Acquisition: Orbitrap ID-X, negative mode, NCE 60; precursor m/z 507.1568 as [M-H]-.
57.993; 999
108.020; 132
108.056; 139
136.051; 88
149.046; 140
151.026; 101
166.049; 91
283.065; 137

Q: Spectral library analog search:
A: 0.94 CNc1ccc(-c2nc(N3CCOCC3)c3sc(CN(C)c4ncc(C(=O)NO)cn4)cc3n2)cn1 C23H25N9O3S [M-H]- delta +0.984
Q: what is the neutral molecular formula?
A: C23H24N8O4S
Q: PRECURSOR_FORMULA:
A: C23H23N8O4S-
Q: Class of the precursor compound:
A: Pyrimidines and pyrimidine derivatives
Q: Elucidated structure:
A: COc1ccc(-c2nc(N3CCOCC3)c3sc(CN(C)c4ncc(C(=O)NO)cn4)cc3n2)cn1
